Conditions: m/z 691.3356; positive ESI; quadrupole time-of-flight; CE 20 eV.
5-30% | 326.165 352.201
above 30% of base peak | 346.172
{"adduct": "[2M+H]+", "formula": "C19H21F2N3O"}
